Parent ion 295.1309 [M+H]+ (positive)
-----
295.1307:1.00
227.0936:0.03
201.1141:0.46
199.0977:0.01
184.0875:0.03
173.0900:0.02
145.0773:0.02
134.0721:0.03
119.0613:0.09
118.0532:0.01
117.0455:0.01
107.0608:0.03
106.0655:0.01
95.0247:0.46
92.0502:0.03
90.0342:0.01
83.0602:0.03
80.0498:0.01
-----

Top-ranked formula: C15H14N6O
Proposed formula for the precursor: C15H15N6O+
Annotation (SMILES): O=C(Nc1cccc(-c2nc(C3CC3)n[nH]2)c1)c1cn[nH]c1
Instrument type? Bruker timsTOF Pro 2
CE: stepped 20/40/60 eV
Collision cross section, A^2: 177.8
